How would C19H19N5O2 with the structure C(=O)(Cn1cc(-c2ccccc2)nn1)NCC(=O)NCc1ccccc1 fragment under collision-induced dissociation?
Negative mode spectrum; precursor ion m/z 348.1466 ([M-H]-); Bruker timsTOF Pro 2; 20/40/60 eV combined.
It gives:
abundant: 187.088 [C11H11N2O-]; 189.067 [C10H9N2O2-]; 320.142; 348.148 [C19H18N5O2-] | less abundant: 101.040; 116.050 [C8H6N-]; 117.047; 130.066 [C9H8N-]; 144.057 [C8H6N3-]; 161.072 [C9H9N2O-]; 163.088 [C9H11N2O-]; 171.057 [C10H7N2O-]; 172.065; 173.072 [C10H9N2O-]; 185.072 [C11H9N2O-]; 213.067; 218.094 | low abundance: 132.081 [C9H10N-]; 188.059; 228.077 [C12H10N3O2-]
CCS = 187.5
